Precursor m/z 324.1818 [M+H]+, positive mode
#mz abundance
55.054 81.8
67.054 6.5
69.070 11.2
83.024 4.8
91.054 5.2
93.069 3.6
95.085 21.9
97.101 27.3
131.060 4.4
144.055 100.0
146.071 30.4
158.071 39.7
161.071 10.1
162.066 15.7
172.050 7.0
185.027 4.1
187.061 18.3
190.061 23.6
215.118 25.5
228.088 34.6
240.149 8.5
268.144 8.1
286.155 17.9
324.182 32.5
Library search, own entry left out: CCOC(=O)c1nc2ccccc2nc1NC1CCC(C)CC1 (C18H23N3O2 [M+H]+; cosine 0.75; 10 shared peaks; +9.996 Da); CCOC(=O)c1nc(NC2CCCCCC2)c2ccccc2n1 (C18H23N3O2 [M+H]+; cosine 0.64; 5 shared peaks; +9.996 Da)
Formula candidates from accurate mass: C18H21N5O (-0.3 ppm), C14H26FNO6 (+0.3 ppm), C18H29NS2 (+1.2 ppm), C17H25NO5 (+3.9 ppm), C15H27F2NO2S (+4.5 ppm); 11 CHNOPSFCl formulas within 5 ppm
Formula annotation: C18H21N5O
Identify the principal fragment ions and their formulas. 228.088 C11H10N5O+, 158.071 C9H8N3+, 146.071 C8H8N3+, 144.055 C8H6N3+, 55.054 C4H7+
Which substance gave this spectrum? N-(CYCLOHEXYLMETHYL)-4-(5-METHYL-1,3,4-OXADIAZOL-2-YL)PHTHALAZIN-1-AMINE
In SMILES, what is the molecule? Cc1nnc(-c2nnc(NCC3CCCCC3)c3ccccc23)o1
Which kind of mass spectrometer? Orbitrap ID-X
Collision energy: NCE 45
